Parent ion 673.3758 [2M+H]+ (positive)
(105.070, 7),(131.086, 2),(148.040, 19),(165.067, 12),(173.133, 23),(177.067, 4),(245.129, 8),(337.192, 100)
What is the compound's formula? C21H24N2O2
Main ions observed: 337.192 C21H25N2O2+; 173.133 C13H17+; 148.040 C8H6NO2+
Equivalents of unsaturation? 11
Identify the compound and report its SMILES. Cc1ccc(C2C(C)CCCN2C(=O)c2cccc(C(N)=O)c2)cc1
Best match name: 3-[3-methyl-2-(4-methylphenyl)piperidine-1-carbonyl]benzamide
Instrument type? Bruker timsTOF Pro 2
Which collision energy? 40 eV
Collision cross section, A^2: 256.9
